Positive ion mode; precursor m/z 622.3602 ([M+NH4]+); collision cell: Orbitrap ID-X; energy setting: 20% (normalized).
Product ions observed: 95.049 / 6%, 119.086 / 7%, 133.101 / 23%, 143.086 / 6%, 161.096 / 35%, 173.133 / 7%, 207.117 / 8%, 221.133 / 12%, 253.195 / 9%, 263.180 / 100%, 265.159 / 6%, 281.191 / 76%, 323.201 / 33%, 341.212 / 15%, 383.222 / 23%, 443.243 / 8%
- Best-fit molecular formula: C33H48O10
- Biosynthesis-based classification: Terpenoids > Diterpenoids
- Top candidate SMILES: C=C1C(OC(C)=O)CCC2(C)C(OC(C)=O)C(OC(C)=O)C3=C(C)CC(OC(=O)C(C)CC)C(C(OC(C)=O)C12)C3(C)C
- Known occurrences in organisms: Taxus wallichiana
